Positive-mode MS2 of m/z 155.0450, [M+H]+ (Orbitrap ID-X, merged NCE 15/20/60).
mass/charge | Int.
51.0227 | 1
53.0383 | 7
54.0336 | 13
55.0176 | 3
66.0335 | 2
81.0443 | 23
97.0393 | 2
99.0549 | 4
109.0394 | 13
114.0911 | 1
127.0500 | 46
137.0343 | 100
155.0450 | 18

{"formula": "C6H6N2O3", "smiles": "O=C(O)Cc1ccn[nH]c1=O"}
